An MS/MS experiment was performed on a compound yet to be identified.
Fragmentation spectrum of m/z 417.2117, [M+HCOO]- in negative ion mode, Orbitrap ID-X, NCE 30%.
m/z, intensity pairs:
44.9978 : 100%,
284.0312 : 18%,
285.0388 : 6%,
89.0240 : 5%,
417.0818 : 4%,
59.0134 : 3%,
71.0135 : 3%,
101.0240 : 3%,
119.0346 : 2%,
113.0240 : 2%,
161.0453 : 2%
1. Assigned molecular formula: C19H32O7
2. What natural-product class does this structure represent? Terpenoids > Apocarotenoids > Megastigmanes
3. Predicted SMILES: CC1=C(CCC(C)OC2OC(CO)C(O)C(O)C2O)C(C)(C)CCC1=O
4. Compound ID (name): Megastigm-5-en-4-one 9-glucoside
